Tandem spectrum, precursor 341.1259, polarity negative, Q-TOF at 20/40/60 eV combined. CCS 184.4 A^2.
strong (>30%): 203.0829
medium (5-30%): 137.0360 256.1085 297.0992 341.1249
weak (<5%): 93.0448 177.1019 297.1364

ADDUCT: [M-H]-
FORMULA: C17H18N4O4
SMILES: c1(CC)ccccc1NC(=O)Cn1c(=O)c(C#N)cn(CCO)c1=O
